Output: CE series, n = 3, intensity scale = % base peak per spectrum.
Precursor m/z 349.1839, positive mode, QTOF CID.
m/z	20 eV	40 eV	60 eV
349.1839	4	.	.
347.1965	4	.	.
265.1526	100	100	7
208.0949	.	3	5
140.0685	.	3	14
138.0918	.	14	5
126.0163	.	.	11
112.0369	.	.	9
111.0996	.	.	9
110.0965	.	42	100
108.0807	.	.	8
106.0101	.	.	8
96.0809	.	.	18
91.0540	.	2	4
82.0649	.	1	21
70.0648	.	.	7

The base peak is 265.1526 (C12H20F3N2O+) when the collision energy is low and 110.0965 (C7H12N+) when it is high.
adduct	[M+H]+
formula	C15H23F3N4O2
smiles	CCN(CC(F)(F)F)C(=O)C1CCCN(C(C)c2nnc(C)o2)C1
